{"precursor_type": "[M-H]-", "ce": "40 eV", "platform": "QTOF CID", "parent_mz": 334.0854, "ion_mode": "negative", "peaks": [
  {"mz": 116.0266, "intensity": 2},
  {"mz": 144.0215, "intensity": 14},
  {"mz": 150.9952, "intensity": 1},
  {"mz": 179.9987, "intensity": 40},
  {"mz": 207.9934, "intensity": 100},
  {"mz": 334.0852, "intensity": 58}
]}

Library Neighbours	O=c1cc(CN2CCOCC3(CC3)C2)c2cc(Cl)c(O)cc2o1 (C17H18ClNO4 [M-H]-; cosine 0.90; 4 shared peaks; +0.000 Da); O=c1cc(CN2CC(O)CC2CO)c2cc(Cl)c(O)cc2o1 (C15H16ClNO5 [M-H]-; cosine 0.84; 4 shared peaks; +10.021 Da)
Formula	C17H18ClNO4
Fragments	179.9987 C9H5ClO2-
Smiles	O=c1cc(CN2CCOC3CCCC32)c2cc(Cl)c(O)cc2o1
